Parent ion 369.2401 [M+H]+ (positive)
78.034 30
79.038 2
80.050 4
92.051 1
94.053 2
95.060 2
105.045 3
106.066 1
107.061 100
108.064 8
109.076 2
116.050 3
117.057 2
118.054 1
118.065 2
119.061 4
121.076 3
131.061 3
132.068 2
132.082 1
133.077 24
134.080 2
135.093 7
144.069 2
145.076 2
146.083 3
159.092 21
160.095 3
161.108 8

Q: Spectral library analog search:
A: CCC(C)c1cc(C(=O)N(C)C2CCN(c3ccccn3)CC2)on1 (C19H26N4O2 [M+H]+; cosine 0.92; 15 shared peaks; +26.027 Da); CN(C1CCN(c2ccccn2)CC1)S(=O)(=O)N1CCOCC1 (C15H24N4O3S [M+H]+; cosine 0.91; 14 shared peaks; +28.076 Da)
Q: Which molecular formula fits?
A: C20H28N6O
Q: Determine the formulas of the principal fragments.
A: 161.108 C10H13N2+; 159.092 C10H11N2+; 133.077 C8H9N2+; 107.061 C6H7N2+; 78.034 C5H4N+
Q: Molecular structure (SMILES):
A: CCn1cc(C2NC(=O)CCC2NC2CCN(c3ccccn3)CC2)cn1
Q: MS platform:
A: Bruker timsTOF Pro 2
Q: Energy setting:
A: 60 eV
Q: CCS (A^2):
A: 187.7
